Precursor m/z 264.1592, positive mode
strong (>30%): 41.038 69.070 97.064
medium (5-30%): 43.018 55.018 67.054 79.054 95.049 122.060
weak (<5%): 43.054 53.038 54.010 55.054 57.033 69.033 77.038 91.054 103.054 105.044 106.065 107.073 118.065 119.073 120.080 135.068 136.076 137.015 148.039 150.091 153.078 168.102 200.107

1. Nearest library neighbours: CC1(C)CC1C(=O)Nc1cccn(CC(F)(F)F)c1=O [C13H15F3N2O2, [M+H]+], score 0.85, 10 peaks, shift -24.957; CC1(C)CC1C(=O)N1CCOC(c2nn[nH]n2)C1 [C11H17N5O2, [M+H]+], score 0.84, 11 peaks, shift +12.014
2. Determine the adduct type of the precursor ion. [M+H]+
3. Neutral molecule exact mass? 263.1521
4. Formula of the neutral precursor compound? C15H21NO3
5. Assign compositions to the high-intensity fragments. 97.064 C6H9O+; 69.070 C5H9+; 41.038 C3H5+
6. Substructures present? amide; alcohol; methoxy; benzene ring
7. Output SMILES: COc1cc(CCO)ccc1NC(=O)C1CC1(C)C
8. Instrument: Orbitrap ID-X
9. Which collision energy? NCE 60%
